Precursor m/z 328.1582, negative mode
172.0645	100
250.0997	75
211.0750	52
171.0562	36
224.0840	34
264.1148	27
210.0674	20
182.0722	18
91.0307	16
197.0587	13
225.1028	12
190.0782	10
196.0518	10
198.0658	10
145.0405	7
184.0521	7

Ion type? [M-H]-. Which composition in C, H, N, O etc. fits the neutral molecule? C17H20FN5O. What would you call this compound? 3-cyclopropyl-N-[5-(5-cyclopropyl-1H-1,2,3,4-tetrazol-1-yl)-2-fluorophenyl]butanamide. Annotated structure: CC(CC(=O)Nc1cc(-n2nnnc2C2CC2)ccc1F)C1CC1. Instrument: Bruker timsTOF Pro 2. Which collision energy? 40 eV. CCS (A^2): 181.8.
